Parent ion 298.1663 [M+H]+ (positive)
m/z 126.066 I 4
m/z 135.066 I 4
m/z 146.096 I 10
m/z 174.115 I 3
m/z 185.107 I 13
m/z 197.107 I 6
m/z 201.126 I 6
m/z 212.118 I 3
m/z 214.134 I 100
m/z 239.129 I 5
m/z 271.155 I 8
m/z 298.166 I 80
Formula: C16H19N5O
Fragments: 214.134 C13H16N3+; 201.126 C12H15N3+; 197.107 C13H13N2+; 185.107 C12H13N2+
Smiles: Cc1ccc(C)c(-n2ncc(NCc3noc(C)n3)c2C)c1
Instrument: Orbitrap ID-X
Collision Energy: NCE 20
